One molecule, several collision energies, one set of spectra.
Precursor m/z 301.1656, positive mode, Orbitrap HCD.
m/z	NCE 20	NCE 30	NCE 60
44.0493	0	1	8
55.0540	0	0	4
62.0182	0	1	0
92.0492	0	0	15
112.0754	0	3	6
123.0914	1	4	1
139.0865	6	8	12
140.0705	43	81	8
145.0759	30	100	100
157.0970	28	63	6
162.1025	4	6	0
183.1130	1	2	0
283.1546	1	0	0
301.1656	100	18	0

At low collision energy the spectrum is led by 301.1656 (C16H21N4O2+); at high energy, 145.0759 (C9H9N2+) takes over.
{"adduct": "[M+H]+", "fragments": "157.0970 C7H13N2O2+, 145.0759 C9H9N2+, 140.0705 C7H10NO2+, 139.0865 C7H11N2O+, 92.0492 C6H6N+", "formula": "C16H20N4O2", "smiles": "CC(NC(=O)C1CCN(C)C(=O)C1)c1nc2ccccc2[nH]1"}
